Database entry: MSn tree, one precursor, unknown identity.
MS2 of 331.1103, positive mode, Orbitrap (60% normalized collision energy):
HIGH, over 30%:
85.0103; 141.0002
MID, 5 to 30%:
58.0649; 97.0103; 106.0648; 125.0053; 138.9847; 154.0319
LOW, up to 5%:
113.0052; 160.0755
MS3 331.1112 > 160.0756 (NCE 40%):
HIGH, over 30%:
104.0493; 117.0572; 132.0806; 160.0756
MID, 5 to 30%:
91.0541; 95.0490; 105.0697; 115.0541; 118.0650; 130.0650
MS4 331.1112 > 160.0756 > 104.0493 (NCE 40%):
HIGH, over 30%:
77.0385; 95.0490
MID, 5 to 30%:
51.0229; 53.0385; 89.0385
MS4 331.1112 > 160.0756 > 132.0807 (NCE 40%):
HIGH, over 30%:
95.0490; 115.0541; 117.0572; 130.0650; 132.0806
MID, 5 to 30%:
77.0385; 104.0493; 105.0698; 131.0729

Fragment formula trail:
C17H19N2O3S+ -(C7H9NO2S)-> C10H10NO+ -(C3H4O)-> C7H6N+
C17H19N2O3S+ -(C7H9NO2S)-> C10H10NO+ -(CO)-> C9H10N+
- Precursor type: [M+H]+
- What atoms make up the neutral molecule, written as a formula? C17H18N2O3S
- Please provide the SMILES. CN(Cc1ccsc1C(=O)O)C1CCN(c2ccccc2)C1=O
